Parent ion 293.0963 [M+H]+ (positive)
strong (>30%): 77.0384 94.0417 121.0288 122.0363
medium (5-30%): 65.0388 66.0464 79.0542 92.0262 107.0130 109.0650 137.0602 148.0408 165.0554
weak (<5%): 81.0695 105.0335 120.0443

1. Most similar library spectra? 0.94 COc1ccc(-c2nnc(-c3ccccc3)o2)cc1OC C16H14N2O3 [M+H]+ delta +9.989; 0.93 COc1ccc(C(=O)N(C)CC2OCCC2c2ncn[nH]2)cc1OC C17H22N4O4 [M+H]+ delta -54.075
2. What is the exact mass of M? 292.0882
3. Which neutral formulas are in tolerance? C14H16N2O3S (+2.9 ppm), C17H12F4 (+5.2 ppm), C15H9FN6 (+6.0 ppm); 47 CHNOPSFCl formulas within 10 ppm
4. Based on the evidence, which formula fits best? C14H16N2O3S
5. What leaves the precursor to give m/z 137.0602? C6H8N2OS
6. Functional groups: methoxy; thioether; benzene ring
7. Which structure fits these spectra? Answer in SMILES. C=CCCSc1nnc(-c2ccc(OC)c(OC)c2)o1
8. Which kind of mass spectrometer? Bruker timsTOF Pro 2
9. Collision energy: 60 eV
10. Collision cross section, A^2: 170.6
